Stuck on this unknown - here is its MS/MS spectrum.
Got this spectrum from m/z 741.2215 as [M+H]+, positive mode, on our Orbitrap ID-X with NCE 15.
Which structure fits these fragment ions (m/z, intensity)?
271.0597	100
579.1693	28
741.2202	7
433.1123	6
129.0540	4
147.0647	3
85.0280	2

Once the [M+H]+ adduct is accounted for, M = 741.2215 - 1.0073 = 740.2142 Da.
How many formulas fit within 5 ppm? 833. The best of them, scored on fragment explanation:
C36H34Cl2N10O4 +0.1 ppm, 100%
C39H29FN8O7 -0.1 ppm, 100%
C46H35ClF2O5 +0.2 ppm, 100%
C33H40O19 -2.9 ppm, 100%
Result: C33H40O19 (-2.9 ppm, RDBE 14). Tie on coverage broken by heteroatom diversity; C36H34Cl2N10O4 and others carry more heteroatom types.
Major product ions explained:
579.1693 C27H31O14+, loss of an anhydrohexose (C6H10O5)
433.1123 C21H21O10+, loss of C12H20O9
271.0597 C15H11O5+, loss of C18H30O14
147.0647 C6H11O4+, loss of C27H30O15
129.0540 C6H9O3+, loss of C27H32O16
With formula C33H40O19, the structure that explains the spectrum is CC1OC(OC2C(Oc3cc(O)c4c(=O)cc(-c5ccc(O)cc5)oc4c3)OC(COC3OC(CO)C(O)C(O)C3O)C(O)C2O)C(O)C(O)C1O.
Other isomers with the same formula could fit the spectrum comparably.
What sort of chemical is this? Phenylpropanoids and polyketides / Flavonoids
